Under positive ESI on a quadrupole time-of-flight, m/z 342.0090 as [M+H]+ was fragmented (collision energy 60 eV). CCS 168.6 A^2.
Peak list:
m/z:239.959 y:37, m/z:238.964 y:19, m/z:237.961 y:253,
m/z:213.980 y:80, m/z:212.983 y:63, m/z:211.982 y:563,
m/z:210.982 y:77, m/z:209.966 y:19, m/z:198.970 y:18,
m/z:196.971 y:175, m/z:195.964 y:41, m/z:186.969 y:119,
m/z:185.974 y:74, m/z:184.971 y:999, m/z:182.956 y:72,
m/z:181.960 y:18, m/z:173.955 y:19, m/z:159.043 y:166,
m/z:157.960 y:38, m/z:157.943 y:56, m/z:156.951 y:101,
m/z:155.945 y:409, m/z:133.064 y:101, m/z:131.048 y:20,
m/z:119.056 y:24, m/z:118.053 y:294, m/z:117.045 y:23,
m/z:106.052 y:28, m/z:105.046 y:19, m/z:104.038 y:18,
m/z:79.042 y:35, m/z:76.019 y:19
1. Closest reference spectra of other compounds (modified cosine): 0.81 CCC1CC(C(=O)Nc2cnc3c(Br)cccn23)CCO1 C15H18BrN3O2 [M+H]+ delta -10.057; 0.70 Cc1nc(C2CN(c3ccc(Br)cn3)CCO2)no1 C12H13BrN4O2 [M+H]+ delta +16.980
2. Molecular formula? C12H12BrN3O4
3. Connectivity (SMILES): COC(C)(C(=O)O)C(=O)Nc1cnc2cc(Br)ccn12
4. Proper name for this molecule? 2-({7-bromoimidazo[1,2-a]pyridin-3-yl}carbamoyl)-2-methoxy-2-methylacetic acid
